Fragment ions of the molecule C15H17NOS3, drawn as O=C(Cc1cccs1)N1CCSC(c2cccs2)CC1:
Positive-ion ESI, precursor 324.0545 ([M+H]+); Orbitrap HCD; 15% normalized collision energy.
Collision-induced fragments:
large [above 30% of base peak]: [123.0261 [C7H7S+],214.0355 [C9H12NOS2+]]
medium [5-30%]: [324.0547 [C15H18NOS3+],90.0370 [C3H8NS+],180.0478 [C9H10NOS+],154.0320 [C7H8NOS+]]
small [below 5%]: [111.0262 [C6H7S+]]
